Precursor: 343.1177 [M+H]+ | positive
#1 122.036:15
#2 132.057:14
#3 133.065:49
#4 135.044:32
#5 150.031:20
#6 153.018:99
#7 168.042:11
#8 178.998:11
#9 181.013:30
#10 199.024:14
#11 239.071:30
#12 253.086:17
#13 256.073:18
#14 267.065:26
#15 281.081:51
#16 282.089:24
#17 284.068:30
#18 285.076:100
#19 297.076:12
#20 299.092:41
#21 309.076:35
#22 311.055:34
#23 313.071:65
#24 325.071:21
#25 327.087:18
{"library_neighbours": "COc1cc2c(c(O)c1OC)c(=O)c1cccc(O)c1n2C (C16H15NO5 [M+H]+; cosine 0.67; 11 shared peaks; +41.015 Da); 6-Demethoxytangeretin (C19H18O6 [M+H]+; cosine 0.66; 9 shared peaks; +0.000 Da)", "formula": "C19H18O6", "class": "Flavonoids / O-methylated flavonoids", "np_class": "Shikimates and Phenylpropanoids > Flavonoids", "smiles": "COc1ccc(-c2cc(=O)c3c(OC)c(OC)c(OC)cc3o2)cc1", "name": "Scutellarein tetramethyl ether", "instrument": "Orbitrap ID-X", "collision_energy": "60% (normalized)"}
